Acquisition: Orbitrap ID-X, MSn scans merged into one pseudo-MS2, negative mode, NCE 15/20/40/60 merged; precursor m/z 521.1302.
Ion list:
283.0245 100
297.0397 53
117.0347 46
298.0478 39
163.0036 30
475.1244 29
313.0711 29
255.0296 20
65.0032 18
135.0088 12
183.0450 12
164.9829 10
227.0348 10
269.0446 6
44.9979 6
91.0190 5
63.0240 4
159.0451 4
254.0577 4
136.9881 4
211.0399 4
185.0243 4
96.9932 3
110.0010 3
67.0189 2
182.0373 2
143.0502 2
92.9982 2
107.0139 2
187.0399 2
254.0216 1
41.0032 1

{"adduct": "[M+HCOO]-", "neutral_mass": "476.1319", "candidate_formulas": "C14H26FN4O11P (+0.1 ppm), C23H24O11 (+0.3 ppm), C20H22ClFN8OS (+2.1 ppm), C22H20ClF3N6O (-4.0 ppm), C24H23ClF6O (-4.5 ppm); 201 CHNOPSFCl formulas within 5 ppm", "formula": "C23H24O11", "rdbe": "12", "smiles": "c1c(OC2OC(CO)C(O)C(O)C2O)c(OC)c(O)c2c(=O)cc(-c3ccc(OC)cc3)oc12", "name": "linaroside"}
